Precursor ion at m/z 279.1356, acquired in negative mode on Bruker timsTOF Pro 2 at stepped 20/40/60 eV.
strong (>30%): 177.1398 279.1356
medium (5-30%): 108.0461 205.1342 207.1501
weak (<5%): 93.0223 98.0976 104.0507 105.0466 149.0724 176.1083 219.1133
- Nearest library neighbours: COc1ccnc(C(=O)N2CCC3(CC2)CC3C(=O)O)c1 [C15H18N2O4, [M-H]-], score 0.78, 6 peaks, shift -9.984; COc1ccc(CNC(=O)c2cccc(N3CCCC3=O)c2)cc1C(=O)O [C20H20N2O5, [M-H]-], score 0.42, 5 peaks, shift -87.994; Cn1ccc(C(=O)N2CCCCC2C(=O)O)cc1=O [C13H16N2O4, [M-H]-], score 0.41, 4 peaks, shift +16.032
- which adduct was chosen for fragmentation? [M-H]-
- What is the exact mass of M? 280.1423
- Formula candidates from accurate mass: C14H20N2O4 (+2.0 ppm), C15H16N6 (-2.7 ppm), C8H21N6O3P (+5.7 ppm), C13H23F2O2P (+8.9 ppm); 18 CHNOPSFCl formulas within 10 ppm
- What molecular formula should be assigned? C14H20N2O4
- The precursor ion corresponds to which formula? C14H19N2O4-
- Which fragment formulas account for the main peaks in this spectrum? 207.1501 C12H19N2O-; 205.1342 C12H17N2O-; 177.1398 C11H17N2-; 108.0461 C6H6NO-; 98.0976 C6H12N-
- Top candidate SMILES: COc1ccnc(C(=O)N(C)C(CC(C)C)C(=O)O)c1
